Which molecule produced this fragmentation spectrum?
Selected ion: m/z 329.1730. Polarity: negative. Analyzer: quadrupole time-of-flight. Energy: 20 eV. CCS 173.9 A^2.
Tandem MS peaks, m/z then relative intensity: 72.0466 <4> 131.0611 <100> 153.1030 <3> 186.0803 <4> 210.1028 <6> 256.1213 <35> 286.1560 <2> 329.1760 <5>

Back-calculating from [M-H]-, 329.1730 + 1.0073 yields a neutral mass of 330.1803 Da.
Exam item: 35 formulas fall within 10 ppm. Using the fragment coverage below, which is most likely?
C16H22N6O2 -0.4 ppm, 100%
C11H23ClN10 +2.1 ppm, 94%
C13H23FN6O3 -3.9 ppm, 96%
C14H27N4O3P -5.5 ppm, 96%
Since C16H22N6O2 explains more fragment intensity than any rival, it was chosen (-0.4 ppm, RDBE 9).
Subformula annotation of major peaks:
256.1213 C13H14N5O-, loss of C3H7NO
186.0803 C9H8N5-, loss of C7H13NO2
72.0466 C3H6NO-, loss of C13H15N5O
Observed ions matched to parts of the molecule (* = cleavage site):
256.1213 *C1(O)CCCN(c2nnnn2-c2ccc(C)cc2)C1
72.0466 *CC(=O)NC
Best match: c1(-n2nnnc2N2CCCC(O)(CC(=O)NC)C2)ccc(C)cc1 [C16H22N6O2]
